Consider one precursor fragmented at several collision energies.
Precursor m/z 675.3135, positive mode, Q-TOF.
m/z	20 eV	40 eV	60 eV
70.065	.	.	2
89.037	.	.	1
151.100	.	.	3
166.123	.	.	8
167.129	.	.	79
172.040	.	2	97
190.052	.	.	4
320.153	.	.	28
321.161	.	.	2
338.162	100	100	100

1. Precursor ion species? [2M+H]+
2. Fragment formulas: 338.162 C18H20N5O2+; 320.153 C18H18N5O+; 172.040 C10H6NO2+; 167.129 C8H15N4+
3. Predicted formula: C18H19N5O2
4. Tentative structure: CC(C)c1nnc2n1CCN(C(=O)c1cc3ccccc3[nH]c1=O)C2
